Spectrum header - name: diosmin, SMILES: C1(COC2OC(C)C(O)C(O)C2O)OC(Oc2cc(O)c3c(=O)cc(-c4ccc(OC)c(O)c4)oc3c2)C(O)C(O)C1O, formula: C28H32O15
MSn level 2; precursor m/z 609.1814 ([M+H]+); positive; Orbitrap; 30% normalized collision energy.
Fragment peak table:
**strong [above 30% of base peak]** 301.0704 [C16H13O6+]
**medium [5-30%]** 85.0279 [C4H5O2+]
**weak [below 5%]** 71.0486 [C4H7O+]
